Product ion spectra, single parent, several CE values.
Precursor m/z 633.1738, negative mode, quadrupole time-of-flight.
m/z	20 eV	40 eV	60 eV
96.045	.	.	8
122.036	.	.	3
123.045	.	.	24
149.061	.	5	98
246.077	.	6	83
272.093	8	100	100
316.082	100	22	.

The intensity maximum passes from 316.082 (C16H14NO6-) at low energy to 272.093 (C15H14NO4-) at high energy.
Question: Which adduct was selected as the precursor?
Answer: [2M-H]-
Question: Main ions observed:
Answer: 316.082 C16H14NO6-, 272.093 C15H14NO4-, 246.077 C13H12NO4-, 149.061 C9H9O2-, 123.045 C7H7O2-
Question: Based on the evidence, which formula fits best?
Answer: C16H15NO6
Question: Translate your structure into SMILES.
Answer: O=C(Cc1ccc2c(c1)OCCO2)NCc1ccc(C(=O)O)o1
